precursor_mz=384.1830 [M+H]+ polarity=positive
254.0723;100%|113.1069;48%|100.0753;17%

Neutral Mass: 383.1758
Formula: C20H22FN5O2
Groups: amide; benzene ring; pyrazole; aryl fluoride
Smiles: CNC(=O)CCCN(C)C(=O)c1cnn(-c2ccccc2F)c1-n1cccc1
Instrument: Orbitrap ID-X
Collision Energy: 30% (normalized)
